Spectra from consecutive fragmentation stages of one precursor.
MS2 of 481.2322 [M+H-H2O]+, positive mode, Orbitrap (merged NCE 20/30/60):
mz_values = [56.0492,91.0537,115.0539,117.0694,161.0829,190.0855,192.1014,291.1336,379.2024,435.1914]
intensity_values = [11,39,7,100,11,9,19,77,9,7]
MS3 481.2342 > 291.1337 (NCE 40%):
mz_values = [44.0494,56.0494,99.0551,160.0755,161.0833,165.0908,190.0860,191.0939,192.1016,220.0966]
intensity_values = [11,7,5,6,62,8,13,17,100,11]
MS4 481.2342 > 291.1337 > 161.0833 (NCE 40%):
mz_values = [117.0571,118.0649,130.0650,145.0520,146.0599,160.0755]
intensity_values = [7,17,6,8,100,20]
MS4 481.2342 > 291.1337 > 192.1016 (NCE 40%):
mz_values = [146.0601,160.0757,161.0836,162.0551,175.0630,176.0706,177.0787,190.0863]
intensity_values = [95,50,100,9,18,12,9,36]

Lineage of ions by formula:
C27H33N2O6+ -(C12H14O2)-> C15H19N2O4+ -(C5H8NO3)-> C10H11NO+
C27H33N2O6+ -(C12H14O2)-> C15H19N2O4+ -(C4H5NO2)-> C11H14NO2+
FORMULA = C27H34N2O7
NAME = Moexipril
SMILES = CCOC(=O)C(CCc1ccccc1)NC(C)C(=O)N1Cc2cc(OC)c(OC)cc2CC1C(=O)O
